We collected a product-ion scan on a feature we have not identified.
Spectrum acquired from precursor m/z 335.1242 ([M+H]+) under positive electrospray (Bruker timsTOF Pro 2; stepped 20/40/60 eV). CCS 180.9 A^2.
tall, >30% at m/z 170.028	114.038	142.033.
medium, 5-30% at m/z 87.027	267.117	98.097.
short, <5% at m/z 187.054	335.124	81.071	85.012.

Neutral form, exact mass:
334.1163
What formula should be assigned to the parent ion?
C14H21F2N2O3S+
The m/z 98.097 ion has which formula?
C6H12N+
Give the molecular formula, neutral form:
C14H20F2N2O3S
Predicted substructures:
amide, thiazole
Elucidated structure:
Cc1sc(=O)n(CC(=O)NC2CCC(OC(F)F)CC2)c1C
